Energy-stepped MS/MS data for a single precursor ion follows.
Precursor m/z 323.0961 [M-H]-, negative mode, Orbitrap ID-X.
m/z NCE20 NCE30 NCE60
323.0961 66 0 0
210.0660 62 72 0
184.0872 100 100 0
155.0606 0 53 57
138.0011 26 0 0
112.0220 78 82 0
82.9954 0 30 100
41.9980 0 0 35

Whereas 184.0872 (C11H10N3-) is the most intense fragment under gentle conditions, 82.9954 (C4H3S-) prevails under harsh ones.
1. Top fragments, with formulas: 210.0660 C12H8N3O-, 184.0872 C11H10N3-, 138.0011 C6H4NOS-, 112.0220 C5H6NS-, 82.9954 C4H3S-, 41.9980 CNO-
2. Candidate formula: C17H16N4OS
3. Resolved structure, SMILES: O=C(NCc1cccs1)NCc1cccnc1-c1cccnc1
